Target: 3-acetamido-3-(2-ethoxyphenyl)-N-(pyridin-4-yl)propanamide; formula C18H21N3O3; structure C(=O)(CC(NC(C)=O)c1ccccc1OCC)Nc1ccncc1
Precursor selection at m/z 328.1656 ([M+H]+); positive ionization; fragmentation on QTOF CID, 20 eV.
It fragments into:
(95.0609 100) [C5H7N2+];(121.0403 17) [C6H5N2O+];(137.0714 3) [C7H9N2O+];(147.0463 5) [C9H7O2+];(175.0763 5) [C11H11O2+];(192.1026 24) [C11H14NO2+];(269.1291 28) [C16H17N2O2+];(328.1664 43) [C18H22N3O3+]
Collision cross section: 183.4
